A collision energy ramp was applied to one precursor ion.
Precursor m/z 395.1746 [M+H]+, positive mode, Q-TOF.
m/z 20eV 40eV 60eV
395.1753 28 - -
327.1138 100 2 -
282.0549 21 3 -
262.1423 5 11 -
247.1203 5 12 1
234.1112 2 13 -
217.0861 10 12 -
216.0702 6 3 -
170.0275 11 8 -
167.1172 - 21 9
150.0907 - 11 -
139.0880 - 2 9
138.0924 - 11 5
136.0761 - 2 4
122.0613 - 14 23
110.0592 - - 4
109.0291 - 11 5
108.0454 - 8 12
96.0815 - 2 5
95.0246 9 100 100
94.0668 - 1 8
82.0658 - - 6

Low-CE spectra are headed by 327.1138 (C13H19N4O4S+); high-CE spectra are headed by 95.0246 (C4H3N2O+).
Q: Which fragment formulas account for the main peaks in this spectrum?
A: 327.1138 C13H19N4O4S+, 282.0549 C11H12N3O4S+, 247.1203 C12H15N4O2+, 170.0275 C7H8NO2S+, 167.1172 C9H15N2O+, 150.0907 C9H12NO+, 138.0924 C8H12NO+, 108.0454 C6H6NO+
Q: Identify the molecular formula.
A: C18H26N4O4S
Q: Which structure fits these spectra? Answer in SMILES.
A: CN(C)C(=O)C1CCS(=O)(=O)C12CN(C(=O)c1ccnn1C1CCCC1)C2
